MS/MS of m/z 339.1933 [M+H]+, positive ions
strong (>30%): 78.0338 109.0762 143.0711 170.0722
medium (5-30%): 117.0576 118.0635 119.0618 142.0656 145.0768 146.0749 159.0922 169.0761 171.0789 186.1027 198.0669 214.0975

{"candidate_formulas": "C18H22N6O (+1.5 ppm), C20H31ClS (+7.5 ppm), C11H27N6O4P (+8.5 ppm); 36 CHNOPSFCl formulas within 10 ppm", "formula": "C18H22N6O", "fragments": "198.0669 C11H8N3O+, 186.1027 C11H12N3+, 170.0722 C10H8N3+, 109.0762 C6H9N2+, 78.0338 C5H4N+", "groups": "amide; pyridine; imidazole; pyrazole", "smiles": "c1(C)[nH]c(CNC(=O)c2cnn(-c3ccccn3)c2C(C)C)nc1C", "name": "N-[(4,5-dimethyl-1H-imidazol-2-yl)methyl]-5-(propan-2-yl)-1-(pyridin-2-yl)-1H-pyrazole-4-carboxamide", "instrument": "Bruker timsTOF Pro 2", "collision_energy": "60 eV", "ccs": "190.3"}
